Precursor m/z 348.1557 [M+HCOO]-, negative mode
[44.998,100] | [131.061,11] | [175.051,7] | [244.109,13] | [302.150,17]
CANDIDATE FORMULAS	C11H22ClN7O (+0.2 ppm), C10H22N7O2P (+0.8 ppm), C11H21F4N3O2 (+1.7 ppm), C16H21N3O3 (-2.6 ppm), C8H23ClFN7O2 (-3.6 ppm); 11 CHNOPSFCl formulas within 5 ppm
FORMULA	C16H21N3O3
NEUTRAL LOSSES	CH2O2 (formic acid from the adduct) to 302.150
SMILES	CCC(O)c1nc2ccccc2n1CC(=O)N1CCOCC1
INSTRUMENT	Orbitrap ID-X
COLLISION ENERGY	stepped or merged NCE 15/20/60
